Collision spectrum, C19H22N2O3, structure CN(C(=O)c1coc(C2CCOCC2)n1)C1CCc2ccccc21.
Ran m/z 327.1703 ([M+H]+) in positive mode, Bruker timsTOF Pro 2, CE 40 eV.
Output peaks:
-----
	91.055 3 [C7H7+]
	94.066 2 [C6H8N+]
	95.049 3
	106.066 4 [C7H8N+]
	107.050 3 [C7H7O+]
	115.056 10 [C9H7+]
	117.071 100 [C9H9+]
	122.061 3 [C7H8NO+]
	134.060 5 [C8H8NO+]
	150.056 7 [C8H8NO2+]
	152.071 11 [C8H10NO2+]
	162.056 3 [C9H8NO2+]
	180.066 64 [C9H10NO3+]
	193.098 12 [C10H13N2O2+]
	198.077 8
	211.109 20 [C10H15N2O3+]
-----
CCS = 182.5
